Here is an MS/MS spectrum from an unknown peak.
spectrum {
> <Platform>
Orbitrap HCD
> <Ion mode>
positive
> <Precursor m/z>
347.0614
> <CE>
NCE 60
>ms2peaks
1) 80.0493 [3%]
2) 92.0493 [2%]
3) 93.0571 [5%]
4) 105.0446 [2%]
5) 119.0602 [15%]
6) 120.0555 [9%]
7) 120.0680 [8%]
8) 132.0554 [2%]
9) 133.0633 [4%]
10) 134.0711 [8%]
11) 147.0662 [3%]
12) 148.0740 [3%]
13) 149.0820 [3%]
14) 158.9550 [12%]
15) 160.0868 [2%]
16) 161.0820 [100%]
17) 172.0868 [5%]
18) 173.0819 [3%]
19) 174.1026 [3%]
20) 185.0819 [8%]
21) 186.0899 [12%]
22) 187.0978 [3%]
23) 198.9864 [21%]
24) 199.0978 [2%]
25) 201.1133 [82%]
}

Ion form [M+H]+; neutral M computed as 347.0614 - 1.0073 = 346.0541.
Elemental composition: C14H15BrN6, -0.1 ppm, RDBE 10.
Interpretation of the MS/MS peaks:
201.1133 C11H13N4+, loss of C3H3BrN2
198.9864 C7H8BrN2+, loss of C7H8N4
186.0899 C10H10N4+, loss of C4H6BrN2
185.0819 C10H9N4+, loss of C4H7BrN2
161.0820 C8H9N4+, loss of C6H7BrN2
158.9550 C4H4BrN2+, loss of C10H12N4
120.0680 C7H8N2+, loss of C7H8BrN4
120.0555 C6H6N3+, loss of C8H10BrN3
119.0602 C7H7N2+, loss of C7H9BrN4
Cleaved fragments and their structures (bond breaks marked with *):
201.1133 *CC1CN(c2nc3cccnc3n2C)C1
198.9864 *CC(C*)Cn1cc(Br)cn1
186.0899 *C1CN(c2nc3cccnc3n2C)C1
185.0819 *C1CN(c2nc3cccnc3n2C)C1
Identified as Cn1c(N2CC(Cn3cc(Br)cn3)C2)nc2cccnc21 (molecular formula C14H15BrN6).
A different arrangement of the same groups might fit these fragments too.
